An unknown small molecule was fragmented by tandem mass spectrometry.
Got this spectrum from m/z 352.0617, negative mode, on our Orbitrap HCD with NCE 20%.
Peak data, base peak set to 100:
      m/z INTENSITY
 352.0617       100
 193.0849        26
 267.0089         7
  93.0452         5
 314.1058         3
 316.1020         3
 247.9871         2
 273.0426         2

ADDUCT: [M-H]-
FORMULA: C16H17Cl2N3O2
SMILES: CC(N)CC(=O)Nc1ccc(=O)n(Cc2ccc(Cl)c(Cl)c2)c1
